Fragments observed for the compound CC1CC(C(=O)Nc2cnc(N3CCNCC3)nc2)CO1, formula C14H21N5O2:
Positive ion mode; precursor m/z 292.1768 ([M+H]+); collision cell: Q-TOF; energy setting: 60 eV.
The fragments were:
1) 81.0452 (0.07)
2) 94.0409 (0.07)
3) 108.0564 (0.09)
4) 110.0718 (0.24)
5) 120.0198 (0.12)
6) 121.0408 (0.20)
7) 136.0515 (0.18)
8) 136.0740 (0.12)
9) 137.0464 (0.19)
10) 137.0829 (0.39)
11) 149.0827 (0.17)
12) 163.0617 (1.00)
